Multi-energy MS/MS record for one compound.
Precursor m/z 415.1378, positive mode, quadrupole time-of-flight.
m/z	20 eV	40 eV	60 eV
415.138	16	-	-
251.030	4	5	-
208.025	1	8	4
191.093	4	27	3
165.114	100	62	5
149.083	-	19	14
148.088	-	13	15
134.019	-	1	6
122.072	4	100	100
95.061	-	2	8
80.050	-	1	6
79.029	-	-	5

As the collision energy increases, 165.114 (C8H13N4+) gives way to 122.072 (C6H8N3+) as the dominant ion.
Which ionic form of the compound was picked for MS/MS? [M+H]+. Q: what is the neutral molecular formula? C19H22N6OS2. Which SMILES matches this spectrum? Cc1nc(-c2ccc(CCNC(=O)N3CCN(c4ncccn4)CC3)s2)cs1. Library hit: N-{2-[5-(2-methyl-1,3-thiazol-4-yl)thiophen-2-yl]ethyl}-4-(pyrimidin-2-yl)piperazine-1-carboxamide.
